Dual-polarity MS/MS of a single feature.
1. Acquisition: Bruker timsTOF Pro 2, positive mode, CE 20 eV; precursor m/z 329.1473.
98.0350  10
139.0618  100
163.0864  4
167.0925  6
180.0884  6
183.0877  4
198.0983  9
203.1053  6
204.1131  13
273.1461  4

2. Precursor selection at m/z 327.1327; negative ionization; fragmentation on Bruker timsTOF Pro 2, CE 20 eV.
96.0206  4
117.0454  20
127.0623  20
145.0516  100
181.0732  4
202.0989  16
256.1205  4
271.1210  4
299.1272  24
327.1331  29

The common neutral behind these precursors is 328.1400 from 329.1473 as [M+H]+; 328.1400 from 327.1327 as [M-H]-.
Anyone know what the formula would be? C14H16N8O2. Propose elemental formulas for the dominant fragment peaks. from the [M-H]- precursor, 181.0732 C7H9N4O2-, 145.0516 C7H5N4-, 127.0623 C4H7N4O-, 96.0206 C3H2N3O-. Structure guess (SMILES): CC(C(=O)N(C)Cc1n[nH]c(=O)[nH]1)n1nnc(-c2ccccc2)n1.
